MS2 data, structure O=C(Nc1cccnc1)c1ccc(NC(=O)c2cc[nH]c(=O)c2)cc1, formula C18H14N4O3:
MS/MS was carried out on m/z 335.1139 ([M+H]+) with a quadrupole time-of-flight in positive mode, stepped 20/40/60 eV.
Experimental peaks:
335.1146=100
241.0614=89
122.0252=22
121.0302=65
120.0449=21
96.0448=7
95.0609=10
94.0295=14
93.0339=9
92.0499=3
